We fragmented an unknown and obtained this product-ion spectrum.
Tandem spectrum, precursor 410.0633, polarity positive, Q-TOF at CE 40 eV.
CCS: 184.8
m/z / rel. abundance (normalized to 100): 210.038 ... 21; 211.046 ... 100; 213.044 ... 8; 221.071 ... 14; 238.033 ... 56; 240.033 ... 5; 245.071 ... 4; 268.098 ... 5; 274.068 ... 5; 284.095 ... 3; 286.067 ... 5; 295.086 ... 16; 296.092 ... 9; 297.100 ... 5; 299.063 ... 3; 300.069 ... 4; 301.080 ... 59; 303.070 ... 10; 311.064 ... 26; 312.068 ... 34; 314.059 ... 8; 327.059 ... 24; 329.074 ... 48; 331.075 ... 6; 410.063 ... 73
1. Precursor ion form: [M+H]+
2. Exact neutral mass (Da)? 409.0555
3. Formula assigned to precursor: C20H16N3O3S2+
4. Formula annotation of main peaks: 329.074 C20H13N2OS+; 301.080 C19H13N2S+; 238.033 C14H8NOS+
5. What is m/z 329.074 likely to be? C20H13N2OS+
6. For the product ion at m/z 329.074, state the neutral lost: H3NO2S
7. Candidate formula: C20H15N3O3S2
8. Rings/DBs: 15
9. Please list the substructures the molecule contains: amide, sulfonamide, benzene ring, pyridine, thiophene
10. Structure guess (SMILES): NS(=O)(=O)c1cccc(NC(=O)c2cc(-c3cccs3)nc3ccccc23)c1
